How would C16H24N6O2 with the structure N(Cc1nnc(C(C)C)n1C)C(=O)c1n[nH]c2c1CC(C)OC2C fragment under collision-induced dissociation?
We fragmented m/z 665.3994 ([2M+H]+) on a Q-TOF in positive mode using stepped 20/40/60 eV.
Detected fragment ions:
- abundant (30-100%): 333.204
- less abundant (5-30%): 155.130
- low abundance (0-5%): 138.103
